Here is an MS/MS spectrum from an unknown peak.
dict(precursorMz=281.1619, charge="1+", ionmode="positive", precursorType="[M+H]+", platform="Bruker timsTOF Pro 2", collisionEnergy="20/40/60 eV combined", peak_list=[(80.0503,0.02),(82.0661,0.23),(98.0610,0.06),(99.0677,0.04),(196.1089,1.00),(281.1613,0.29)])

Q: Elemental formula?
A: C13H20N4O3
Q: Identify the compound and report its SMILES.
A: C1CC1NC(=O)CN1CC(O)C(Oc2cnn(C)c2)C1
